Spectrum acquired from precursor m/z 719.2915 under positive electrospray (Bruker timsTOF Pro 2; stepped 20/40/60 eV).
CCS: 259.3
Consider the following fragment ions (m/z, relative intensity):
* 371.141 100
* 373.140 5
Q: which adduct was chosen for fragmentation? [2M+Na]+
What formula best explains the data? C18H24N2O3S
Rings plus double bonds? 8
